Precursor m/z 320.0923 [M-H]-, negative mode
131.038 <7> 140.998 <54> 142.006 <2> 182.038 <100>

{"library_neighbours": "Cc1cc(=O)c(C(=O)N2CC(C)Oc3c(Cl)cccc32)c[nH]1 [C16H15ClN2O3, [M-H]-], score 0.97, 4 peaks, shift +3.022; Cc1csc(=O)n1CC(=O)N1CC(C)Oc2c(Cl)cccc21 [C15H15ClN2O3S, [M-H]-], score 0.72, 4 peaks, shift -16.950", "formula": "C14H16ClN5O2", "fragments": "182.038 C9H9ClNO-", "smiles": "CC1CN(Cc2cn(CC(N)=O)nn2)c2cccc(Cl)c2O1", "instrument": "Bruker timsTOF Pro 2", "collision_energy": "40 eV", "ccs": "184.9"}
